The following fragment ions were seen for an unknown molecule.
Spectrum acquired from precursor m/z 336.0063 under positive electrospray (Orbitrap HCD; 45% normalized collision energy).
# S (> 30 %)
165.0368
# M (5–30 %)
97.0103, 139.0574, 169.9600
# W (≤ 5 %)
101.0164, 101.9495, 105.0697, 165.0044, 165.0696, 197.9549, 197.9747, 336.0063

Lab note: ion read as [M+H]+, so M = 336.0063 - 1.0073 = 334.9990 Da.
Allowing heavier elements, C15H14BrNOS fits at +3.2 ppm (RDBE 9).
Explained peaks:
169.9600 C6H5BrN+, loss of C9H10OS
165.0368 C9H9OS+, loss of C6H6BrN
139.0574 C8H11S+, loss of C7H4BrNO
97.0103 C5H5S+, loss of C10H10BrNO
Answer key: N-(4-bromophenyl)-4,5,6,7-tetrahydro-1-benzothiophene-2-carboxamide (C15H14BrNOS); SMILES O=C(Nc1ccc(Br)cc1)c1cc2c(s1)CCCC2
